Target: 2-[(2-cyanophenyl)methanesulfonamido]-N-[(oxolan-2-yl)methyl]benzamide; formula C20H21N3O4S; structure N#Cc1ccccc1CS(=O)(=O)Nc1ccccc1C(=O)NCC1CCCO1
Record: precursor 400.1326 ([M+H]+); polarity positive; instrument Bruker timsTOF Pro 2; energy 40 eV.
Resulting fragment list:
strong (>30%): 235.088 165.997 [C7H4NO2S+] 136.064 [C7H8N2O+] 116.050 [C8H6N+]
medium (5-30%): 119.037 [C7H5NO+] 120.045 [C7H6NO+] 102.091 [C5H12NO+] 209.109 150.079 [C8H10N2O+] 193.088 207.092 192.082
Ion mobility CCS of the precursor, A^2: 185.5
